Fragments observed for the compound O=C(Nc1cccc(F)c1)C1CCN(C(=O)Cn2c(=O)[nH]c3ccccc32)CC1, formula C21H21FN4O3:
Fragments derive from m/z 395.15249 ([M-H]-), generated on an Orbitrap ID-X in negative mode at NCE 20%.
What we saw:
395.15224 999 C21H20FN4O3-
173.03492 295 C9H5N2O2-
221.10889 78
145.04054 29 C8H5N2O-
